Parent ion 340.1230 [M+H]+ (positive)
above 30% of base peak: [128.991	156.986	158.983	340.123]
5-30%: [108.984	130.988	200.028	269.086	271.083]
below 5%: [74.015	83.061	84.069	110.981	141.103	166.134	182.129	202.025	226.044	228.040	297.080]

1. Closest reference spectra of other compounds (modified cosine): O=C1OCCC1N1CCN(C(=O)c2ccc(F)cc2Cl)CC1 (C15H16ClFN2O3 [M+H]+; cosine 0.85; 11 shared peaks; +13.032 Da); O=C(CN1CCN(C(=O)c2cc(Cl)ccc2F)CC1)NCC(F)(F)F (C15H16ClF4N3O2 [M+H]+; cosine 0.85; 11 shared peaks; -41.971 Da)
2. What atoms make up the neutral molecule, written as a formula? C16H19ClFN3O2
3. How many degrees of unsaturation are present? 8
4. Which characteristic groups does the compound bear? amide, lactam, tertiary amine, benzene ring, piperazine, aryl fluoride, aryl chloride
5. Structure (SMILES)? CN1CCC(N2CCN(C(=O)c3ccc(F)cc3Cl)CC2)C1=O
6. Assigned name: 3-[4-(2-chloro-4-fluorobenzoyl)piperazin-1-yl]-1-methylpyrrolidin-2-one
7. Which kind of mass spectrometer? Bruker timsTOF Pro 2
8. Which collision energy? stepped 20/40/60 eV
9. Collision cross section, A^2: 179.3
